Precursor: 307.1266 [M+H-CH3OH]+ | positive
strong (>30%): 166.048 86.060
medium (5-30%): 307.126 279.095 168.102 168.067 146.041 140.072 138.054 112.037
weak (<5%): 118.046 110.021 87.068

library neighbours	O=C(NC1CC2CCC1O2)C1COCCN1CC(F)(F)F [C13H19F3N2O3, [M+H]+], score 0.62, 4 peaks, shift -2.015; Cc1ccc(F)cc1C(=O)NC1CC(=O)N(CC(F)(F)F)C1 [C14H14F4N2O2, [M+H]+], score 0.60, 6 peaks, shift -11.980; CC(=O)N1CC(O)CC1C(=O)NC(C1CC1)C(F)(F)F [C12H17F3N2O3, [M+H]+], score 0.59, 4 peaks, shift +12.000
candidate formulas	C14H21F3N2O4 (+0.6 ppm), C18H27O2PS (-4.1 ppm), C12H20F6N2O2 (+7.8 ppm), C16H28ClFO2S (-8.0 ppm); 51 CHNOPSFCl formulas within 10 ppm
formula	C14H21F3N2O4
fragments	279.095 C11H14F3N2O3+, 168.102 C9H14NO2+, 168.067 C8H10NO3+, 166.048 C6H7F3NO+, 146.041 C6H6F2NO+, 138.054 C7H8NO2+, 112.037 C3H5F3N+, 86.060 C4H8NO+
groups	amide; lactam; methoxy; morpholine; trifluoromethyl
smiles	O=C(C1CC(=O)N(CC(F)(F)F)C1)N1CCOCC1CCOC
instrument	Bruker timsTOF Pro 2
collision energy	40 eV
ccs	160.7
